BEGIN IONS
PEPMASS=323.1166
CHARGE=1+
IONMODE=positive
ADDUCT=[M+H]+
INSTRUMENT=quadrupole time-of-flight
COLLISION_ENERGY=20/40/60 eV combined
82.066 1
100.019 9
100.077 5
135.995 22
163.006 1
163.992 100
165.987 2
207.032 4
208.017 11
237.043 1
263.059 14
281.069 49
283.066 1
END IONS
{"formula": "C16H19ClN2O3", "fragments": "281.069 C13H14ClN2O3+, 263.059 C13H12ClN2O2+, 208.017 C10H7ClNO2+, 207.032 C10H8ClN2O+, 163.992 C8H3ClNO+, 135.995 C7H3ClN+, 100.077 C5H10NO+, 100.019 C7H2N+", "diagnostic_ions": "100.077 = methylene-morpholinium", "groups": "amide; nitrile; benzene ring; morpholine; aryl chloride", "smiles": "CC(C)OCC1CN(C(=O)c2cc(C#N)ccc2Cl)CCO1"}
